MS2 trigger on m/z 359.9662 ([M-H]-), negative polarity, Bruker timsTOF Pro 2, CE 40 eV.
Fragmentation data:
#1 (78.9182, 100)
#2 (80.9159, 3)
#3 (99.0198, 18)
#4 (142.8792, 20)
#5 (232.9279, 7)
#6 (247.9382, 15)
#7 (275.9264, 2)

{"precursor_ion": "C11H11BrN3O4S-", "formula": "C11H12BrN3O4S", "groups": "sulfonamide; benzene ring; aryl bromide", "smiles": "O=c1nc(CCNS(=O)(=O)c2cc(C)ccc2Br)[nH]o1", "name": "2-bromo-5-methyl-N-[2-(5-oxo-2,5-dihydro-1,2,4-oxadiazol-3-yl)ethyl]benzene-1-sulfonamide"}
